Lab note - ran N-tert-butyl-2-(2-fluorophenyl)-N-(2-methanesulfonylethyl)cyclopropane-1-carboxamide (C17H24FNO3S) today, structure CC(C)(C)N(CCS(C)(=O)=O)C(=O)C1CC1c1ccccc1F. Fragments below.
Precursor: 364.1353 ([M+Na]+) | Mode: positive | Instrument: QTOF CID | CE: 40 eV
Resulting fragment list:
minor | 145.045
moderate | 135.061 [C9H8F+] 163.056 [C10H8FO+]
major | 206.098 [C12H13FNO+]
CCS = 179.1
